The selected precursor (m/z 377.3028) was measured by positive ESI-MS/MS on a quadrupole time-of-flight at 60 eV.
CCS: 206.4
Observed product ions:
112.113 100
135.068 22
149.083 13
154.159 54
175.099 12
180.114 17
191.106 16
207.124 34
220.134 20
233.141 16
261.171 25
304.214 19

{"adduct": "[M+H]+", "neutral_mass": "376.2951", "formula": "C20H36N6O", "smiles": "COC1CC(CN)N(c2cc(NCCC3CCN(C(C)C)CC3)ncn2)C1"}
